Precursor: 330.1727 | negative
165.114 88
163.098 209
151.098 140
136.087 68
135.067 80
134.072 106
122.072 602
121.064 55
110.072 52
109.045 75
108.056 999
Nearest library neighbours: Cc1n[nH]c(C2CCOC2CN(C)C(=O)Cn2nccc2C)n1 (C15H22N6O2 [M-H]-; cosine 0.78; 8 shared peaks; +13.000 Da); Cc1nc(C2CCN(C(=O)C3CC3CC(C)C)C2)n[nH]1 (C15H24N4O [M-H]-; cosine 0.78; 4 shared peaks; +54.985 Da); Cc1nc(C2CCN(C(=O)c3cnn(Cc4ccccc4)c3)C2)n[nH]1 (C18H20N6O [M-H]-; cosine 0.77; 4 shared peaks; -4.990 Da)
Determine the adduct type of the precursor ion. [M-H]-
Which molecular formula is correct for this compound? C17H22FN5O
Rings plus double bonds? 9
Key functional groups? amide, tertiary amine, benzene ring, pyrrolidine, aryl fluoride
Putative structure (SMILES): Cc1nc(C2CCN(CC(=O)NCc3ccc(C)c(F)c3)C2)n[nH]1
Instrument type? Orbitrap ID-X
Which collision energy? NCE 60
